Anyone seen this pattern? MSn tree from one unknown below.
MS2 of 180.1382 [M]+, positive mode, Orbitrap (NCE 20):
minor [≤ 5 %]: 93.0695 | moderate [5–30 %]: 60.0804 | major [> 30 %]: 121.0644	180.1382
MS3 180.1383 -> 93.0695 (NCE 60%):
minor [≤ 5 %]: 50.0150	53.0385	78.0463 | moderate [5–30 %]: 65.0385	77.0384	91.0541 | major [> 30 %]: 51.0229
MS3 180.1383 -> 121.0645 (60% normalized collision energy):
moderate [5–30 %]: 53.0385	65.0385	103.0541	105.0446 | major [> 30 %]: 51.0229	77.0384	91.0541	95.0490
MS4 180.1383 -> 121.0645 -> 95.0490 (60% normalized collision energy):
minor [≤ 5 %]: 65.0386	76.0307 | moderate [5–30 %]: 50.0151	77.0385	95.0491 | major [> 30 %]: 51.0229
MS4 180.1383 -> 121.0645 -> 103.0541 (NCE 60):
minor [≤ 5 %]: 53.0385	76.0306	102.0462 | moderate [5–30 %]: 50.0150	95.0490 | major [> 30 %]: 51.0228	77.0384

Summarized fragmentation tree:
C11H18NO+ -(C4H9NO)-> C7H9+
C11H18NO+ -(C3H9N)-> C8H9O+ -(C2H2)-> C6H7O+
C11H18NO+ -(C3H9N)-> C8H9O+ -(H2O)-> C8H7+
- Best-fit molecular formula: C11H18NO+
- Structural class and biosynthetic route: Alkaloids; Tyrosine alkaloids
- What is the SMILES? C[N+](C)(C)CCc1ccc(O)cc1
- Compound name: Candicine
